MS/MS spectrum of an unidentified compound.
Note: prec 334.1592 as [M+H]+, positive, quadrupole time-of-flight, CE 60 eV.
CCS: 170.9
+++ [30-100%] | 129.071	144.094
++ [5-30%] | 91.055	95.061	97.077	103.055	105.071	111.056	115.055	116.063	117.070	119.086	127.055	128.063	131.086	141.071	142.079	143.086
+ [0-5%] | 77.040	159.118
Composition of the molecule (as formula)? C17H23N3O2S
Structure, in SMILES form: Cc1ccc(C)c(C2CCCN2S(=O)(=O)c2c(C)cnn2C)c1
Proper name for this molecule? 5-{[2-(2,5-dimethylphenyl)pyrrolidin-1-yl]sulfonyl}-1,4-dimethyl-1H-pyrazole
